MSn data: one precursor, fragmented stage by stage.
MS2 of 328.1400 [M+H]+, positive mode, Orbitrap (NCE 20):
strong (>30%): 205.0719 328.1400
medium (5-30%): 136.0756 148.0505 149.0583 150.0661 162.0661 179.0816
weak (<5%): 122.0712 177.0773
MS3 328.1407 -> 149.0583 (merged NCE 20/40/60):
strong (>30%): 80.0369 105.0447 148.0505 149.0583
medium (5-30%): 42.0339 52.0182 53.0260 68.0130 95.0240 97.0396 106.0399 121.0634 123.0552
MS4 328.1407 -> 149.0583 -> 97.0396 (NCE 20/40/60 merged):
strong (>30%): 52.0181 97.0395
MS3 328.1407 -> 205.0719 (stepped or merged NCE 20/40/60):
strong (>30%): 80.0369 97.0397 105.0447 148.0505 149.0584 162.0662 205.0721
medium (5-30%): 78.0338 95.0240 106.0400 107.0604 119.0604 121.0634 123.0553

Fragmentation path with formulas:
C16H18N5O3+ -(C9H11N2O2)-> C7H7N3O+ -(C3H2N)-> C4H5N2O+
C16H18N5O3+ -(C7H9NO)-> C9H9N4O2+
What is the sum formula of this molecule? C16H17N5O3. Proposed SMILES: CC1(c2cnccn2)NC(=O)N(Cc2noc3c2CCCC3)C1=O.
